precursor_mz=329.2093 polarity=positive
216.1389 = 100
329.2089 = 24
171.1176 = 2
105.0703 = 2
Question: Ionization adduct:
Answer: [M+H]+
Question: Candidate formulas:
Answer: C19H27F3O (+1.9 ppm), C17H24N6O (+2.6 ppm), C12H24F4N6 (+6.6 ppm); 25 CHNOPSFCl formulas within 10 ppm
Question: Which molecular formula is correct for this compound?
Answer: C17H24N6O
Question: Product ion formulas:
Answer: 216.1389 C14H18NO+
Question: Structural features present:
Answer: urea; benzene ring
Question: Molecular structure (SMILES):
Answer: Cn1nnc(CNC(=O)N2CCCC(C)(c3ccccc3)CC2)n1
Question: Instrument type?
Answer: Bruker timsTOF Pro 2
Question: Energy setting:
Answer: 20 eV
Question: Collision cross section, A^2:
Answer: 171.8
